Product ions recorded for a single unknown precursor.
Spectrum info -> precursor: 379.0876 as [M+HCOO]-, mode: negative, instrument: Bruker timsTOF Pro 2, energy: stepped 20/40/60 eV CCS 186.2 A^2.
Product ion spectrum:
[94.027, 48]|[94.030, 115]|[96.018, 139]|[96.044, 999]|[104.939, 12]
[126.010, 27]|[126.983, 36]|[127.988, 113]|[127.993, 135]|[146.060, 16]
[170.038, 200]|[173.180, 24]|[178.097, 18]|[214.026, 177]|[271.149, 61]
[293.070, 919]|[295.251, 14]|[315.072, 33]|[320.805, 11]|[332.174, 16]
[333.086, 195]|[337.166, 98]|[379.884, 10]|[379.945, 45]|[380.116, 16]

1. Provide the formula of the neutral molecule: C14H17ClF2N2O3
2. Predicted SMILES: CC(C)Oc1ncc(C(=O)N2CCC(O)(C(F)F)C2)cc1Cl
3. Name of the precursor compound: 1-[5-chloro-6-(propan-2-yloxy)pyridine-3-carbonyl]-3-(difluoromethyl)pyrrolidin-3-ol
